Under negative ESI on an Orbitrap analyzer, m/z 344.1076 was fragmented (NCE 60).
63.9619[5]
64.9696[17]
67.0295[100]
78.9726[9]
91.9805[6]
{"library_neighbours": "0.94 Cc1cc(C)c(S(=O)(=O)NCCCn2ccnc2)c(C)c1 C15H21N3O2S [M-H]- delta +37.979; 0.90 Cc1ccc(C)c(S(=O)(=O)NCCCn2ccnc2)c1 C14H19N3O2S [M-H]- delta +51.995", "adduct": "[M-H]-", "neutral_mass": "345.1147", "formula": "C17H19N3O3S", "rdbe": "10", "groups": "sulfonamide, benzene ring, furan, pyrazole", "smiles": "Cc1cccc(CS(=O)(=O)NCC(c2ccco2)n2cccn2)c1"}
